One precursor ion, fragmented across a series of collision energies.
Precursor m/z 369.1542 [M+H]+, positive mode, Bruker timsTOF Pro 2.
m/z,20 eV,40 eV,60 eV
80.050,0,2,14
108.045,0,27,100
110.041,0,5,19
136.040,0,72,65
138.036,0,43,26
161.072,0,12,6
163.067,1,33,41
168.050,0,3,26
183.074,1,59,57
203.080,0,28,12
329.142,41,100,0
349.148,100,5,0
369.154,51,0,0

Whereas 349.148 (C17H19F2N4O2+) is the most intense fragment under gentle conditions, 108.045 (C6H6NO+) prevails under harsh ones.
FRAGMENTS	349.148 C17H19F2N4O2+; 329.142 C17H18FN4O2+; 203.080 C9H10F3N2+; 136.040 C7H6NO2+; 108.045 C6H6NO+
FORMULA	C17H19F3N4O2
SMILES	Cc1cc(C(=O)N(C)CC2CCc3nc(C(F)(F)F)cn3C2)cc(O)n1
